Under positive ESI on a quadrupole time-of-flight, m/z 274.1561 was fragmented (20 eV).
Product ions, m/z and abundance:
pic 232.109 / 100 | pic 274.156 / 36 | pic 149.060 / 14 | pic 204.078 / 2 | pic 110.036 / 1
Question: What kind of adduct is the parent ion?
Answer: [M+H]+
Question: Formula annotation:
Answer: C15H19N3O2
Question: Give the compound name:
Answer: 3-ethoxy-N-[1-(propan-2-yl)-1H-pyrazol-4-yl]benzamide
Question: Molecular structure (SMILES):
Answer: CCOc1cccc(C(=O)Nc2cnn(C(C)C)c2)c1
